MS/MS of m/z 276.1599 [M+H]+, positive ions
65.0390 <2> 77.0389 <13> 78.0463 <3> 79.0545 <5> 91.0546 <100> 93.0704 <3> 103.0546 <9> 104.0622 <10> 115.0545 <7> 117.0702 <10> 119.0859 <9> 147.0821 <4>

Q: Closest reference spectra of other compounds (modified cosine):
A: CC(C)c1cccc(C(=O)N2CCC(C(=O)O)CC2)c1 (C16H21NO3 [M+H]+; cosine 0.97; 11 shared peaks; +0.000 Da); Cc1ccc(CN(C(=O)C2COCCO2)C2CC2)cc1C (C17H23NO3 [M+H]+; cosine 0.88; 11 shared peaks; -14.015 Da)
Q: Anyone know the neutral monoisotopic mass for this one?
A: 275.1521
Q: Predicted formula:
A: C16H21NO3
Q: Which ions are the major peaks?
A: 119.0859 C9H11+, 117.0702 C9H9+, 115.0545 C9H7+, 104.0622 C8H8+, 103.0546 C8H7+, 91.0546 C7H7+, 79.0545 C6H7+, 77.0389 C6H5+
Q: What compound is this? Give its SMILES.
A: CC(C)c1cccc(C(=O)NC(CC2CC2)C(=O)O)c1
Q: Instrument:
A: Bruker timsTOF Pro 2
Q: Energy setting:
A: 60 eV
Q: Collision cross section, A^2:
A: 246.1
